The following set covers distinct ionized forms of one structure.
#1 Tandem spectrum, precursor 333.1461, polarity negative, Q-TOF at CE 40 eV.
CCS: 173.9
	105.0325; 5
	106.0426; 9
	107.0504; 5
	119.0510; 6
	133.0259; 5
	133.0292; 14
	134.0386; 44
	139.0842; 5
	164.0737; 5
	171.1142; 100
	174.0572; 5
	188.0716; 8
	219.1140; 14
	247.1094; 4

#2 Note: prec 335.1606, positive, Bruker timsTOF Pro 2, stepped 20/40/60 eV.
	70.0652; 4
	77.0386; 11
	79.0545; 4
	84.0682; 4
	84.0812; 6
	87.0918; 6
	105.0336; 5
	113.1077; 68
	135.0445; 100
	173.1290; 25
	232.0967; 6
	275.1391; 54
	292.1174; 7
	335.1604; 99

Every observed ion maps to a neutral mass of 334.1534 from 333.1461 as [M-H]-; 334.1533 from 335.1606 as [M+H]+.
Formula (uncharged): C17H22N2O5. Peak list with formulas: from the [M-H]- precursor, 219.1140 C12H15N2O2-; 171.1142 C8H15N2O2-; 134.0386 C8H6O2-; 133.0292 C8H5O2-; 106.0426 C7H6O-. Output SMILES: CC(CC(=O)O)N1CCN(C(=O)Cc2ccc3c(c2)OCO3)CC1. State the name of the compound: 3-{4-[2-(1,3-dioxaindan-5-yl)acetyl]piperazin-1-yl}butanoic acid.
